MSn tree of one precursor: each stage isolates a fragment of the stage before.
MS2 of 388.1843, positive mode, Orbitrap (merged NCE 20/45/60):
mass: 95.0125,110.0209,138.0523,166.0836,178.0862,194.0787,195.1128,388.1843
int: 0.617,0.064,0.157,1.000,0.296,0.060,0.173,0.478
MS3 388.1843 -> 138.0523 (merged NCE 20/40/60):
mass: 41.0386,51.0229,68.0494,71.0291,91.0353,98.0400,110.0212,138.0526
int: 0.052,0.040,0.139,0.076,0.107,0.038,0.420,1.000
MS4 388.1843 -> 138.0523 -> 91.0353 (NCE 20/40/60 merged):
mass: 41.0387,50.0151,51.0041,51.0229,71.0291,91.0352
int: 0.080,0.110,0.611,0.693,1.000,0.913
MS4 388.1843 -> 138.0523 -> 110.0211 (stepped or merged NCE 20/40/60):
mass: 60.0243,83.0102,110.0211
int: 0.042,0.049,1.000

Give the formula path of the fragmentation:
C18H25F3N3O3+ -(C13H18N2O3)-> C5H7F3N+ -(CH2FN)-> C4H5F2+
C18H25F3N3O3+ -(C13H18N2O3)-> C5H7F3N+ -(C2H4)-> C3H3F3N+
ADDUCT	[M+H]+
FORMULA	C18H24F3N3O3
SMILES	O=C(NC1CCN(C(=O)c2ccoc2)CC1)C1CCCN(CC(F)(F)F)C1
